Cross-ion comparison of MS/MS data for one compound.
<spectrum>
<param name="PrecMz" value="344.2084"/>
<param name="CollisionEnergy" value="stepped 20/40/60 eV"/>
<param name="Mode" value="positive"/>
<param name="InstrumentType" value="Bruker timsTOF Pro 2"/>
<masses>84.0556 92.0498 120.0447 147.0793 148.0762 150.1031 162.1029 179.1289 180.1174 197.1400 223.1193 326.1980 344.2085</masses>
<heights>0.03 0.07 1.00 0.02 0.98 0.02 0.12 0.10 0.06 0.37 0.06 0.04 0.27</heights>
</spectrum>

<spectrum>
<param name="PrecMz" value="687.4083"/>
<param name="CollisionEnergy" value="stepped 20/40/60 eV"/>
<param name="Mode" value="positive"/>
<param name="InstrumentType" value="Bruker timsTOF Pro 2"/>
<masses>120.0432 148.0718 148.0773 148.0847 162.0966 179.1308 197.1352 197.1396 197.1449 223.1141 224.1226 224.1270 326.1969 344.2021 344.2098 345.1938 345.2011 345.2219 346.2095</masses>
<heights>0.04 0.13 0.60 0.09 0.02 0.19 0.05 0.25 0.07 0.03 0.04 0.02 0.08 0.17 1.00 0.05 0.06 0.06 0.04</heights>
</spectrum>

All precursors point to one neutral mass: 343.2011 from 344.2084 as [M+H]+, 343.2005 from 687.4083 as [2M+H]+.
FORMULA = C18H25N5O2
FRAGMENTS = from the [M+H]+ precursor, 197.1400 C9H17N4O+; 179.1289 C9H15N4+; 162.1029 C9H12N3+; 148.0762 C9H10NO+; 120.0447 C7H6NO+
SMILES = Cn1cnnc1C1CC(O)C(CNC(=O)c2cc[nH]c2C2CCC2)C1
